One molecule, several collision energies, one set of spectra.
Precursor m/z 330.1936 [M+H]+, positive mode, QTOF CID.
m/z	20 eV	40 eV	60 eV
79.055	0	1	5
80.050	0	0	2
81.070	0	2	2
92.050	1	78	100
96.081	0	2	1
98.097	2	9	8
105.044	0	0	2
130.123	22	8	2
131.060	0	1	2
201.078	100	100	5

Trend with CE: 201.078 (C10H9N4O+) dominant early, 92.050 (C6H6N+) dominant late.
Fragmentation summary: 201.078 C10H9N4O+; 130.123 C7H16NO+; 92.050 C6H6N+
Which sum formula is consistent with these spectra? C17H23N5O2
Structure, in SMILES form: C1CC(COC)CCN1C(=O)Nc1ccnn1Cc1ccccn1
